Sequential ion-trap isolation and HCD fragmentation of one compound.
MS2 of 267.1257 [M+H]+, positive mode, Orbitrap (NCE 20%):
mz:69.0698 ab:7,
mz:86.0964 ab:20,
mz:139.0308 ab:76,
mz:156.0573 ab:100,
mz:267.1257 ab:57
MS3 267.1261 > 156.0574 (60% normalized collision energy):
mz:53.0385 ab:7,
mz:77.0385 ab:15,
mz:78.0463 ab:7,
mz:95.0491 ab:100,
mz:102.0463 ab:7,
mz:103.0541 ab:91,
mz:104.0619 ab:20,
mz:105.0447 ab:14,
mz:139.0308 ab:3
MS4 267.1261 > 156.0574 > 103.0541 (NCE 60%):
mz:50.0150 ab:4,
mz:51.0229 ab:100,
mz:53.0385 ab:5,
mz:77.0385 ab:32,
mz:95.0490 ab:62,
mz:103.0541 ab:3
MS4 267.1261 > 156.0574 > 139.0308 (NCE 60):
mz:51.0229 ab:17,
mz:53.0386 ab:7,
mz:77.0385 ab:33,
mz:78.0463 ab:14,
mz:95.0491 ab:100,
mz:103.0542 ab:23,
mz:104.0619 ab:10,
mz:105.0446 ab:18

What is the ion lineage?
C14H20ClN2O+ -(C6H9NO)-> C8H11ClN+ -(ClH4N)-> C8H7+
C14H20ClN2O+ -(C6H9NO)-> C8H11ClN+ -(H3N)-> C8H8Cl+
formula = C14H19ClN2O
smiles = c1ccc(Cl)cc1CCNC(=O)NCC1CCC1
